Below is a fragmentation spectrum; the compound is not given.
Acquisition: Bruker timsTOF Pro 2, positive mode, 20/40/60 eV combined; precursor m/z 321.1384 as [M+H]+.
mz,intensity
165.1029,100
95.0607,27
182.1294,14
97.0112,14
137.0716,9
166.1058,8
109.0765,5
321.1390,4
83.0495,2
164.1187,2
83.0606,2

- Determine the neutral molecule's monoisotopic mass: 320.1307
- Proposed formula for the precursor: C15H21N4O2S+
- Annotate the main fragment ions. 182.1294 C9H16N3O+; 165.1029 C9H13N2O+; 95.0607 C5H7N2+
- Fragment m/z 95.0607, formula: C5H7N2+
- Mass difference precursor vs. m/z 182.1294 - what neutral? C6H5NOS
- Proposed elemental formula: C15H20N4O2S
- What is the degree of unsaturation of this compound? 8
- Functional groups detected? urea, thiophene, pyrazole
- 2D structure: Cn1cc(C2OCCCC2NC(=O)NCc2ccsc2)cn1
